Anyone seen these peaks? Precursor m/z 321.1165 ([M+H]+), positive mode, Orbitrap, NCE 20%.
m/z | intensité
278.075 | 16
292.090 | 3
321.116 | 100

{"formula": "C18H16N4S", "fragments": "292.090 C17H14N3S+; 278.075 C16H12N3S+", "smiles": "c1ccccc1-c1c2c(nc3sc(C#N)c(N)c13)CCN(C)C2"}
